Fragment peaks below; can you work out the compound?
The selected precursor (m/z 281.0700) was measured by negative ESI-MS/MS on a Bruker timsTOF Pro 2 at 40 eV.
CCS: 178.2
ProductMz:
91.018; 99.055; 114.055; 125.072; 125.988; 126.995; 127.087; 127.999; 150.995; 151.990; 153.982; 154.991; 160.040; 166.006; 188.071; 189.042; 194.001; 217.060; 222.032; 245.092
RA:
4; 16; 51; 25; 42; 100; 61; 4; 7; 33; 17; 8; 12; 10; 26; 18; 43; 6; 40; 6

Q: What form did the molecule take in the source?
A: [M-H]-
Q: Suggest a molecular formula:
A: C13H15ClN2O3
Q: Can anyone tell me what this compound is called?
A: 1-(3-chloro-4-hydroxybenzoyl)-N-methylpyrrolidine-2-carboxamide
Q: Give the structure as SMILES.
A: CNC(=O)C1CCCN1C(=O)c1ccc(O)c(Cl)c1
